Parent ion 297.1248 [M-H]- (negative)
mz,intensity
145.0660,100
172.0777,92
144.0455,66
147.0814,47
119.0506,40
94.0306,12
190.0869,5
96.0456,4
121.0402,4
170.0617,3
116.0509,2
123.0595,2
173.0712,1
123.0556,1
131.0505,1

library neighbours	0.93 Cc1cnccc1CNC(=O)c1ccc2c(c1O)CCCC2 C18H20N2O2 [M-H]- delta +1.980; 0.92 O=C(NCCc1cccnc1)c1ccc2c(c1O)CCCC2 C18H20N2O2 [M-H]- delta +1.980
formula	C17H18N2O3
groups	amide, phenol, benzene ring, pyridine
smiles	O=C(NCc1ccc(O)nc1)c1ccc2c(c1O)CCCC2
instrument	Bruker timsTOF Pro 2
collision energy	60 eV
ccs	177.1
